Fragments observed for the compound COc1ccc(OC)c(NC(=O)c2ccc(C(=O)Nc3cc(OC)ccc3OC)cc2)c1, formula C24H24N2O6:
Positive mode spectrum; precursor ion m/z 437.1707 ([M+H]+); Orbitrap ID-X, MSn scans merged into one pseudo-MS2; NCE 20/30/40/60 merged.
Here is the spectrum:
<pre>
284.0916  1.00 (C16H14NO4+)
272.0918  0.05 (C15H14NO4+)
257.0682  0.08
256.0966  0.73 (C15H14NO3+)
255.0889  0.08 (C15H13NO3+)
241.0733  0.05 (C14H11NO3+)
225.0784  0.47 (C14H11NO2+)
224.0706  0.06 (C14H10NO2+)
213.0784  0.12 (C13H11NO2+)
210.0549  0.11 (C13H8NO2+)
182.0599  0.11
170.0600  0.06
136.0152  0.05
104.0255  0.80 (C7H4O+)
76.0306  0.15 (C6H4+)
50.0151  0.19
</pre>
